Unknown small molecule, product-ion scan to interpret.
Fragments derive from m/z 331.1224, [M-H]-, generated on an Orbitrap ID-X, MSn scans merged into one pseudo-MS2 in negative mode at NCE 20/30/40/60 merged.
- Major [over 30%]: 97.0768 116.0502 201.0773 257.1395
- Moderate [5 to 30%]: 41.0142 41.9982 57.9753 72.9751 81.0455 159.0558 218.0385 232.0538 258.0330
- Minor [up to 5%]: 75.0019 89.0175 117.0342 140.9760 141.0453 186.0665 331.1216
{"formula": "C16H20N4O2S", "smiles": "CC(C)(C)NC(=O)CSc1nc(=O)c(-c2ccccc2)c(N)[nH]1"}
